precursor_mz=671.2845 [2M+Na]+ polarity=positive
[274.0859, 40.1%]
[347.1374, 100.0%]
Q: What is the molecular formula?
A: C16H21FN2O4
Q: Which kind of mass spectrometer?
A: Bruker timsTOF Pro 2
Q: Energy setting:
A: 60 eV
Q: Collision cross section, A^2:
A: 241.3
